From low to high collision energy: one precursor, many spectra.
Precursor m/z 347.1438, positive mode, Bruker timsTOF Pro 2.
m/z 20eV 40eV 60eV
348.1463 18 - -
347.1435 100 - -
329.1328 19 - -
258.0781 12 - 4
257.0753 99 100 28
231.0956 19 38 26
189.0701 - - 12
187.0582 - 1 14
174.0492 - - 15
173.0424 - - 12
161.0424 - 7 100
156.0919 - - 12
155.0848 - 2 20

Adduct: [M+H]+
Fragments: 329.1328 C18H21N2O2S+; 257.0753 C14H13N2OS+; 231.0956 C13H15N2S+
Formula: C18H22N2O3S
Smiles: Cc1sc(NC(=O)C(C)(O)C(C)O)nc1-c1ccc2c(c1)CCC2
